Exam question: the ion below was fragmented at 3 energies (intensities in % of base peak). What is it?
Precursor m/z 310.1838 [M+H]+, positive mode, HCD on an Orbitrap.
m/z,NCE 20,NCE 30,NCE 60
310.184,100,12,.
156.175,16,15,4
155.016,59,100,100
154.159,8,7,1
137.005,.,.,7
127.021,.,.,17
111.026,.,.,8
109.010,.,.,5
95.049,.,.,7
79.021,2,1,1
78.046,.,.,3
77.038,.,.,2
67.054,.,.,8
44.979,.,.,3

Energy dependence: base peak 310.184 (C17H28NO2S+) at low CE -> 155.016 (C7H7O2S+) at high CE.
Fragments: 156.175 C10H22N+; 155.016 C7H7O2S+; 127.021 C6H7OS+
Formula: C17H27NO2S
Smiles: Cc1sc(C(=O)O)cc1CN1CCCC(C(C)(C)C)CC1
